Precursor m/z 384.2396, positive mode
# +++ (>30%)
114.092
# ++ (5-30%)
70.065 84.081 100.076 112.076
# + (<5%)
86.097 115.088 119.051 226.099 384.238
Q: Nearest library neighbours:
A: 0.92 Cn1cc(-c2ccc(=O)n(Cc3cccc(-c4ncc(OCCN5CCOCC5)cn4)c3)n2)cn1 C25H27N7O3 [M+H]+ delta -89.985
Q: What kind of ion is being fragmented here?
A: [M+H]+
Q: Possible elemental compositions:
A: C21H29N5O2 (+0.5 ppm), C19H34N3O3P (-3.8 ppm), C18H39ClNO3P (-8.6 ppm); 35 CHNOPSFCl formulas within 10 ppm
Q: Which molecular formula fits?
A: C21H29N5O2
Q: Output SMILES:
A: O=C(Nc1cnn(CCN2CCOCC2)c1)c1cccc(CN2CCCC2)c1
Q: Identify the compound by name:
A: N-{1-[2-(morpholin-4-yl)ethyl]-1H-pyrazol-4-yl}-3-[(pyrrolidin-1-yl)methyl]benzamide
Q: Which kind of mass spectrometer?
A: Bruker timsTOF Pro 2
Q: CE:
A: 40 eV
Q: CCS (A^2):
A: 209.8
